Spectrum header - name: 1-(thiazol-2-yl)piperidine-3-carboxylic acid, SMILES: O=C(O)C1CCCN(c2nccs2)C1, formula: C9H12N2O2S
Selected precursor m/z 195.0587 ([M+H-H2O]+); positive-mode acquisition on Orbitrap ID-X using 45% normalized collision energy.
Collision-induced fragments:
strong (>30%): 67.0539 [C5H7+] 102.0005 139.0323 [C6H7N2S+] 177.0478 [C9H9N2S+]
medium (5-30%): 42.0337 [C2H4N+] 45.0334 [C2H5O+] 53.0384 [C4H5+] 94.0647 [C6H8N+] 113.0163 [C4H5N2S+] 167.0640 [C8H11N2S+] 195.0581 [C9H11N2OS+]
